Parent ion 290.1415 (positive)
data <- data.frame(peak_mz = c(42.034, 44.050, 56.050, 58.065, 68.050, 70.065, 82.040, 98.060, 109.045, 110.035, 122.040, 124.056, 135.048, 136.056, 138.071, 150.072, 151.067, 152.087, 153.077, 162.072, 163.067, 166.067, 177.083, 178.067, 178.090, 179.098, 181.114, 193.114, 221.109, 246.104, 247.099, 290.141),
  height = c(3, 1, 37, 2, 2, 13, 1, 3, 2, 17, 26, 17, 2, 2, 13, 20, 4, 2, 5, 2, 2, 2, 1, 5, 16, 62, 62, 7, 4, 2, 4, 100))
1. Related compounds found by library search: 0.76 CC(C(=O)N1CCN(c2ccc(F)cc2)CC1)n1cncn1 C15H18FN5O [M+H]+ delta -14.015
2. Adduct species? [M+H]+
3. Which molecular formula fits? C14H16FN5O
4. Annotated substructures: amide; aniline nitrogen; benzene ring; piperazine; aryl fluoride
5. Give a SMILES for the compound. O=C(Cn1cncn1)N1CCN(c2ccccc2F)CC1
6. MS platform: Orbitrap ID-X
7. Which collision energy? NCE 20/30/60 merged
